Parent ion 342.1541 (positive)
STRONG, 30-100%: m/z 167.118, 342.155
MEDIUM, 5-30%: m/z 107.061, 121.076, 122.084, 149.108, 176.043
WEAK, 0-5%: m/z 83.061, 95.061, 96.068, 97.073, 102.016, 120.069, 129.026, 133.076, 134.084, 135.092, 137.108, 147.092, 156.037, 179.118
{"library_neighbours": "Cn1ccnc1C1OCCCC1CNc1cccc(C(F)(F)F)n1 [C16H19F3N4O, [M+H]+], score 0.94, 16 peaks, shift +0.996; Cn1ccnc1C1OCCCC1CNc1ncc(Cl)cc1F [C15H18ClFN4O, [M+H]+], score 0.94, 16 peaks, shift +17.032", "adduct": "[M+H]+", "formula": "C15H18F3N5O", "fragments": "179.118 C10H15N2O+; 176.043 C6H5F3N3+; 167.118 C9H15N2O+; 156.037 C6H4F2N3+; 149.108 C9H13N2+; 133.076 C8H9N2+; 129.026 C5H3F2N2+; 121.076 C7H9N2+", "rdbe": "8", "smiles": "Cn1ccnc1C1OCCCC1CNc1nccc(C(F)(F)F)n1", "instrument": "Bruker timsTOF Pro 2", "collision_energy": "20/40/60 eV combined", "ccs": "168.3"}
